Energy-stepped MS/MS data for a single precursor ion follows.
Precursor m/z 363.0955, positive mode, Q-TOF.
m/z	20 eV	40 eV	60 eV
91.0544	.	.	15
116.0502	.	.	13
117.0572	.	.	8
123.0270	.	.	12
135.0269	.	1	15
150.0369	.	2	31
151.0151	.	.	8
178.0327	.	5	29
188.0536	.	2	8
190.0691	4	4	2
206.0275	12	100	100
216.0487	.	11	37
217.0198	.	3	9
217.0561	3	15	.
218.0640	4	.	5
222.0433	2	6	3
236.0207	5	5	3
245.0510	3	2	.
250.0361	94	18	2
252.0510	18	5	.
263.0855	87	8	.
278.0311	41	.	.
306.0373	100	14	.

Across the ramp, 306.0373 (C13H12N3O2S2+) is the base peak at the low end and 206.0275 (C10H8NO2S+) at the high end.
Ion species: [M+H]+
Chemical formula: C16H18N4O2S2
Which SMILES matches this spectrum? C=CCNC(=O)c1c(NC(=O)c2snnc2C)sc2c1CCCC2
